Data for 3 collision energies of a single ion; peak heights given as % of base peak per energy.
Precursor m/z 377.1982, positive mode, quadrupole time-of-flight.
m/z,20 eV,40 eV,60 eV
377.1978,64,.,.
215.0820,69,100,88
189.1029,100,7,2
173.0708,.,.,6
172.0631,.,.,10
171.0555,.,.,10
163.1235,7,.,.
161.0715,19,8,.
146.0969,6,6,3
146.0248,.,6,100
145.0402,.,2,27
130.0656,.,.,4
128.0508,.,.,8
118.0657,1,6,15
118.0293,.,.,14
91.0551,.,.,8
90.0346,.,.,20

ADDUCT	[M+H]+
FRAGMENTS	215.0820 C12H11N2O2+, 189.1029 C11H13N2O+, 161.0715 C9H9N2O+, 145.0402 C8H5N2O+, 118.0657 C8H8N+, 118.0293 C7H4NO+, 90.0346 C6H4N+
FORMULA	C22H24N4O2
SMILES	Cc1nc(-c2ccc(NC(=O)N3CCC(Nc4ccccc4)C3)cc2)oc1C
